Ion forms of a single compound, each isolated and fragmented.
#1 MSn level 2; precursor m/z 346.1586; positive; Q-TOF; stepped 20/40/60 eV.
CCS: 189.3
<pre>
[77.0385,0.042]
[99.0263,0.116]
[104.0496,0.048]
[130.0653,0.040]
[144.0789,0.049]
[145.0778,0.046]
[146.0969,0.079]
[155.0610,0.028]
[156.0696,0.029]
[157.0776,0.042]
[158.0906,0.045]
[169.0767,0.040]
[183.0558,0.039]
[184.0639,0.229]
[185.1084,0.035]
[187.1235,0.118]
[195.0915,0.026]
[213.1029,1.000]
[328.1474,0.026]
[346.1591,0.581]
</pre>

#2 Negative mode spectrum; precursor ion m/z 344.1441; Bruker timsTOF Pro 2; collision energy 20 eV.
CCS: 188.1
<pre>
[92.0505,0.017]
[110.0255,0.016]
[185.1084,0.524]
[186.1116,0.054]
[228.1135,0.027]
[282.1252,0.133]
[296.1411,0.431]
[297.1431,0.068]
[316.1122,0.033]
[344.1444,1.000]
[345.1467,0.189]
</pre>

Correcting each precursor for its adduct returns 345.1513 from 346.1586 as [M+H]+; 345.1514 from 344.1441 as [M-H]-.
What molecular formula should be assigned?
C18H23N3O2S
Annotate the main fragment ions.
from the [M+H]+ precursor, 213.1029 C13H13N2O+, 187.1235 C12H15N2+, 184.0639 C11H8N2O+, 157.0776 C10H9N2+, 99.0263 C5H7S+
Elucidated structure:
CCCc1c(C(=O)NCC2(O)CCSC2)cnn1-c1ccccc1
